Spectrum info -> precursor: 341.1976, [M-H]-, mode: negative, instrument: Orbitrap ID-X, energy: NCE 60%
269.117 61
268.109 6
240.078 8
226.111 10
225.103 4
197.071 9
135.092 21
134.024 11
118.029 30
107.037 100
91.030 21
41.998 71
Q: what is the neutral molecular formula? C19H26N4O2. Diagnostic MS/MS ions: 41.998 = cyanate. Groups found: amide, tertiary amine, benzene ring, pyrazole. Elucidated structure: CN(C)CCOc1ccc(NC(=O)c2n[nH]c3c2CCCCC3)cc1.
